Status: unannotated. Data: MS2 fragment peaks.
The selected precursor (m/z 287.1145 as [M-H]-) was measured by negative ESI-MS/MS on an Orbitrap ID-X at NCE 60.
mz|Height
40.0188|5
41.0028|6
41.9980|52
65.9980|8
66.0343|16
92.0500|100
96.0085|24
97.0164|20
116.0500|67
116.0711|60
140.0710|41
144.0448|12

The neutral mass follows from [M-H]- as 287.1145 + 1.0073 = 288.1218 Da.
5 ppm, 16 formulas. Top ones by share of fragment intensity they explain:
C9H17ClN8O +1.4 ppm, 62%
C14H16N4O3 -1.6 ppm, 100%
C8H17N8O2P +2.0 ppm, 100%
C7H22ClN6O2P -4.4 ppm, 54%
Coverage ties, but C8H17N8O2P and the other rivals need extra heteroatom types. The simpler C14H16N4O3 is right (-1.6 ppm; RDBE 9).
Explained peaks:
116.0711 C5H10NO2-, loss of C9H5N3O
41.9980 CNO-, loss of C13H15N3O2; cyanate
41.0028 C2HO-, loss of C12H14N4O2
Substructure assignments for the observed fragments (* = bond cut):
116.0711 *NC(C(=O)O)C(C)C
Correct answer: CC(C)C(NC(=O)c1cn(-c2ccccc2)nn1)C(=O)O with formula C14H16N4O3
